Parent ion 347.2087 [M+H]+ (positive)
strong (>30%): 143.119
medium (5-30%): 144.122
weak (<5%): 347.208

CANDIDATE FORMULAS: C11H26N10OS (+0.7 ppm), C18H26N4O3 (+2.7 ppm), C15H30ClF3N2O (+4.5 ppm), C17H30O7 (+6.6 ppm), C18H29ClF2N2 (+7.8 ppm); 27 CHNOPSFCl formulas within 10 ppm
FORMULA: C18H26N4O3
FRAGMENTS: 143.119 C7H15N2O+
SMILES: CCNC(=O)c1cccc(CNC(=O)N2CCN3CCOCC3C2)c1
INSTRUMENT: Bruker timsTOF Pro 2
COLLISION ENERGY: 20 eV
